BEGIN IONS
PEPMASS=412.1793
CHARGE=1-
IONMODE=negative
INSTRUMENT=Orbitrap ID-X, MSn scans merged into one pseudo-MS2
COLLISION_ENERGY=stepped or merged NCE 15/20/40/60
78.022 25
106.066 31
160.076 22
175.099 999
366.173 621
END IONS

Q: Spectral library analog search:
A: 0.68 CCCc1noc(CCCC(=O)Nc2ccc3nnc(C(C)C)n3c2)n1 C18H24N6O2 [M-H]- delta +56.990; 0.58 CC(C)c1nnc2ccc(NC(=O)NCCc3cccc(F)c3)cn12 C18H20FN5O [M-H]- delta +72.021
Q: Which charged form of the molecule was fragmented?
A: [M+HCOO]-
Q: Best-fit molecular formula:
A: C20H22FN5O
Q: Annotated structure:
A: CC(C)c1nnc2ccc(NC(=O)NC3CC(c4cccc(F)c4)C3)cn12
